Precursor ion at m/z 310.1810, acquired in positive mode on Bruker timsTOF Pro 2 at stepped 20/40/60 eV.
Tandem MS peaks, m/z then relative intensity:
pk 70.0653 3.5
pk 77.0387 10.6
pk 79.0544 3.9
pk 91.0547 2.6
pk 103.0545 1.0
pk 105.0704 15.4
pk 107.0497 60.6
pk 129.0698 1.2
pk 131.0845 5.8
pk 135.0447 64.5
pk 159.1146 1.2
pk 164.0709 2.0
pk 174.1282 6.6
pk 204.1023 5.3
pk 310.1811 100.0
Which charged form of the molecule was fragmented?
[M+H]+
Which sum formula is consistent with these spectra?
C20H23NO2
Structure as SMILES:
Cc1ccc(CC2CCCN2Cc2ccc(C(=O)O)cc2)cc1
